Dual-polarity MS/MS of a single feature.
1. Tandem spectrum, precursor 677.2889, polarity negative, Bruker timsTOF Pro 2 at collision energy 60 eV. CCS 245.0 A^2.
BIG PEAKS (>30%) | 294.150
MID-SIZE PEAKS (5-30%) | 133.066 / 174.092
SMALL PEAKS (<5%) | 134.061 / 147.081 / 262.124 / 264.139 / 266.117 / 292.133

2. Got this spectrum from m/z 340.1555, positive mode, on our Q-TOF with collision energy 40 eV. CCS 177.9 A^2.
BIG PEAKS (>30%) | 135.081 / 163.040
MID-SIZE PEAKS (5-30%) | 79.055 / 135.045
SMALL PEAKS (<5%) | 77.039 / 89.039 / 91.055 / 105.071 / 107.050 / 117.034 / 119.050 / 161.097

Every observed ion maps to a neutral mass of 339.1481 from 677.2889 as [2M-H]-, 339.1482 from 340.1555 as [M+H]+.
Question: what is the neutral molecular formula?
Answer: C20H21NO4
Question: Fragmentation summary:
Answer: from the [M+H]+ precursor, 163.040 C9H7O3+; 135.081 C9H11O+; 135.045 C8H7O2+; 119.050 C8H7O+; 79.055 C6H7+
Question: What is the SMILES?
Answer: COc1ccc2c(c1)N(C(=O)c1cccc(CC(=O)O)c1)CCCC2
Question: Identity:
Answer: 2-[3-(8-methoxy-2,3,4,5-tetrahydro-1H-1-benzazepine-1-carbonyl)phenyl]acetic acid
